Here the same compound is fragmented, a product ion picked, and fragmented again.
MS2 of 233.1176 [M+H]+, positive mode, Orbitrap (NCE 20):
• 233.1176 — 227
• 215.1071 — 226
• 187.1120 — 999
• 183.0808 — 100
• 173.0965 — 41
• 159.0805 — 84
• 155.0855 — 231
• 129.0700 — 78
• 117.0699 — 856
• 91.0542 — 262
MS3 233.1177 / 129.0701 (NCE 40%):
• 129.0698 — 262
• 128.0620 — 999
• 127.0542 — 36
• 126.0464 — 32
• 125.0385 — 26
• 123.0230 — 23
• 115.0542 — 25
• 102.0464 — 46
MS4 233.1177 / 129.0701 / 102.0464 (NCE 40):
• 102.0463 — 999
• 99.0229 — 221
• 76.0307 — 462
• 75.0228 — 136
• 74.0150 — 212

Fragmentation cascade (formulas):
C14H17O3+, minus C4H8O3 gives C10H9+, minus C2H3 gives C8H6+
{"formula": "C14H16O3", "np_class": "Shikimates and Phenylpropanoids > Styrylpyrones > Kavalactones and derivatives", "name": "Dihydrokavain", "smiles": "COC1=CC(=O)OC(CCc2ccccc2)C1"}
